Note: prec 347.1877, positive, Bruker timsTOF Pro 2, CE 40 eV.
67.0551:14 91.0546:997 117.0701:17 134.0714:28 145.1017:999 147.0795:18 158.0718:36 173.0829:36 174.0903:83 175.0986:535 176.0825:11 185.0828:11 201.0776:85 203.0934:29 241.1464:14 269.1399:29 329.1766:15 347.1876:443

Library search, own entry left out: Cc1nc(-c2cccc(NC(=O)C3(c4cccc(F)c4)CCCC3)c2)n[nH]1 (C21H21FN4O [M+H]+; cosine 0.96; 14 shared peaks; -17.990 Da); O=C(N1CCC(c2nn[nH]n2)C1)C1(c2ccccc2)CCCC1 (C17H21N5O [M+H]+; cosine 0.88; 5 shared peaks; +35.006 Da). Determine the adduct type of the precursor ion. [M+H]+. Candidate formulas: C14H28F2O7 (+0.3 ppm), C21H22N4O (+3.1 ppm), C18H32ClO2P (-7.0 ppm); 43 CHNOPSFCl formulas within 10 ppm. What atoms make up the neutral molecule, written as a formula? C21H22N4O. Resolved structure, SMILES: Cc1nc(-c2cccc(NC(=O)C3(c4ccccc4)CCCC3)c2)n[nH]1. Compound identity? N-[3-(5-methyl-1H-1,2,4-triazol-3-yl)phenyl]-1-phenylcyclopentane-1-carboxamide.
